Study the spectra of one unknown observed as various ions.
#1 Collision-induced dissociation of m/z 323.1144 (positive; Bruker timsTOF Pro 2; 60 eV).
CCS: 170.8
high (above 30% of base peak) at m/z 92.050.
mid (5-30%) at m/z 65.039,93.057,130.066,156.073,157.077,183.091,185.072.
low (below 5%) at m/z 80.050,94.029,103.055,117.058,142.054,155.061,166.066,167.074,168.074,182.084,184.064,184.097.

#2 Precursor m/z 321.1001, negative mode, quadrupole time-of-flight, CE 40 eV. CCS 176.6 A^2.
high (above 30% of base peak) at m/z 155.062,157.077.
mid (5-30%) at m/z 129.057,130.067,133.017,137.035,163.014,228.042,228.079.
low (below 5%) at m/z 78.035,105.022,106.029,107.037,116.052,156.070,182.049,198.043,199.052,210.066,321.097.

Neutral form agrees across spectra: 322.1071 from 323.1144 as [M+H]+, 322.1074 from 321.1001 as [M-H]-.
formula: C17H14N4O3
fragments: from the [M+H]+ precursor, 185.072 C11H9N2O+; 183.091 C12H11N2+; 157.077 C10H9N2+; 92.050 C6H6N+; 65.039 C5H5+
smiles: O=C(Nc1cccc([N+](=O)[O-])c1)c1cccn1Cc1cccnc1
